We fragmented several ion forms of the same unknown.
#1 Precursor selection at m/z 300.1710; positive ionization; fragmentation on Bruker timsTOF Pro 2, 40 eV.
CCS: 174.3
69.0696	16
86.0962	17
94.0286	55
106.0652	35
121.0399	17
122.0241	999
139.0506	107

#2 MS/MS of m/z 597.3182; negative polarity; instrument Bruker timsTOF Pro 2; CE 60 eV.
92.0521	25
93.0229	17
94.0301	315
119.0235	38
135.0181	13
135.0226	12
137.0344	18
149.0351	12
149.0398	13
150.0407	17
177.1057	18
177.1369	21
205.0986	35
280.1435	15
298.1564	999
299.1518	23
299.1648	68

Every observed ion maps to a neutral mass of 299.1637 from 300.1710 as [M+H]+; 299.1627 from 597.3182 as [2M-H]-.
Question: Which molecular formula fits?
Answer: C17H21N3O2
Question: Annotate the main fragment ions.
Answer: from the [M+H]+ precursor, 139.0506 C6H7N2O2+; 122.0241 C6H4NO2+; 106.0652 C7H8N+; 94.0286 C5H4NO+
Question: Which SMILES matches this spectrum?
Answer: c1ccccc1NC(CNC(=O)c1ccc(O)nc1)C(C)C
